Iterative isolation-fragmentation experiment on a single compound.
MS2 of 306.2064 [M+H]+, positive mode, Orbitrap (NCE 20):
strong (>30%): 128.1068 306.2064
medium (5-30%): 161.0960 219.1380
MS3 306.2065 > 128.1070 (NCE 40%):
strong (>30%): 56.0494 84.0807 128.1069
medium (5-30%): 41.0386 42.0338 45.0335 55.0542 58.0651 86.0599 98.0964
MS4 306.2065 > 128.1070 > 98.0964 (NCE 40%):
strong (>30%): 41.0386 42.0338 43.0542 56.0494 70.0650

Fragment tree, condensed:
C18H28NO3+ -(C11H14O2)-> C7H14NO+ -(CH2O)-> C6H12N+
FORMULA: C18H27NO3
SMILES: CC(CN1CCOCC1)OC(=O)c1ccc(C(C)(C)C)cc1
